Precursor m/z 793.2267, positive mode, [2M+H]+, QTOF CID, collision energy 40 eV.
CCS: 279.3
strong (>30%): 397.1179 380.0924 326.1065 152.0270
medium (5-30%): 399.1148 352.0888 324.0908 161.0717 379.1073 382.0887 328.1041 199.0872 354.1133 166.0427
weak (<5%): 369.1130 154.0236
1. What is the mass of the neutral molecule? 396.1102
2. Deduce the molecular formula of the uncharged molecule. C19H17ClN6O2
3. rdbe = 14
4. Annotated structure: Cc1c(C(=O)Nc2ccc3c(c2)N(C(N)=O)CC3)nnn1-c1ccccc1Cl
